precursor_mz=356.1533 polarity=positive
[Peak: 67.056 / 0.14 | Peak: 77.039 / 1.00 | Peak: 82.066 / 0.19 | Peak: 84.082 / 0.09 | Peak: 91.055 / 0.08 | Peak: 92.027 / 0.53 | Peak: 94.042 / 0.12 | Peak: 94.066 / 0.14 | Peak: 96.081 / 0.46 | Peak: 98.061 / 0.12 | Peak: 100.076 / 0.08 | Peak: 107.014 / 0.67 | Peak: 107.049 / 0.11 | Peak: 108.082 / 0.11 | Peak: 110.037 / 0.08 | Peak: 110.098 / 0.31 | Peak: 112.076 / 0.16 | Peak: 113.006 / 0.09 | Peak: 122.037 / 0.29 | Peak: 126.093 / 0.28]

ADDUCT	[M+H]+
FORMULA	C17H25NO5S
FRAGMENTS	96.081 C6H10N+; 92.027 C6H4O+; 77.039 C6H5+
SMILES	COc1cccc(OC)c1S(=O)(=O)N1CC(C)(C)OC2CCCC21
INSTRUMENT	Bruker timsTOF Pro 2
COLLISION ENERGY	60 eV
CCS	176.3
